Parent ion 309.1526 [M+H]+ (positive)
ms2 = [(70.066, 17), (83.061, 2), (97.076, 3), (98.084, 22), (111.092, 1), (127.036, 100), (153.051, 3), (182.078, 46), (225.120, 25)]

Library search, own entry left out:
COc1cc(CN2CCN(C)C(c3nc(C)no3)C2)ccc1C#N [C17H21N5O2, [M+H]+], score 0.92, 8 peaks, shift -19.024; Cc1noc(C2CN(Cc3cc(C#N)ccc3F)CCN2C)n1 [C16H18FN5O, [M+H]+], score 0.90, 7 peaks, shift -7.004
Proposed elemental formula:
C15H18F2N4O
Molecular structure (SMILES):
Cc1noc(C2CN(Cc3cccc(F)c3F)CCN2C)n1
Instrument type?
Bruker timsTOF Pro 2
Collision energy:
40 eV
CCS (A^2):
170.9
